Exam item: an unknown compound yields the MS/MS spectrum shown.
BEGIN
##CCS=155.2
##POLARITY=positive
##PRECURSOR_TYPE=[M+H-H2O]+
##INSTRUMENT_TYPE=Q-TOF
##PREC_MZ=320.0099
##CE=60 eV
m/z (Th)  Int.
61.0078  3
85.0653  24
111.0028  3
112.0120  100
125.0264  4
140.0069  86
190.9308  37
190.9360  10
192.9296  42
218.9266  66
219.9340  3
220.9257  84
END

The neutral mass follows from [M+H-H2O]+ as 320.0099 + 17.0033 = 337.0132 Da.
The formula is C12H14BrF2NO3 (+2.0 ppm, RDBE 5).
Peak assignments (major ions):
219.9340 C7H3BrF2O+, loss of C5H10NO
218.9266 C7H2BrF2O+, loss of C5H11NO
190.9308 C6H2BrF2+, loss of C6H11NO2
140.0069 C7H2F2O+, loss of C5H11BrNO
112.0120 C6H2F2+, loss of C6H11BrNO2
85.0653 C5H9O+, loss of C7H4BrF2NO
Substructures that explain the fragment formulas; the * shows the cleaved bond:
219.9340 *C(=O)c1c(F)cc(Br)cc1F
218.9266 *C(=O)c1c(F)cc(Br)cc1F
190.9308 *c1c(F)cc(Br)cc1F
140.0069 *C(=O)c1c(F)cc(*)cc1F
The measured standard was 4-bromo-2,6-difluoro-N-(2-hydroxy-3-methoxy-2-methylpropyl)benzamide (C12H14BrF2NO3), SMILES COCC(C)(O)CNC(=O)c1c(F)cc(Br)cc1F.
